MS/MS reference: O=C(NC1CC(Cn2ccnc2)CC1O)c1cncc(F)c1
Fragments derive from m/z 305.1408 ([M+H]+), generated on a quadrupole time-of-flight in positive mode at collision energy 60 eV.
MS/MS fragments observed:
strong (>30%): 96.0250 [C5H3FN+]
medium (5-30%): 69.0455 [C3H5N2+] 76.0189 77.0392 79.0550 124.0197 [C6H3FNO+]
weak (<5%): 75.0110 98.0407 [C5H5FN+]
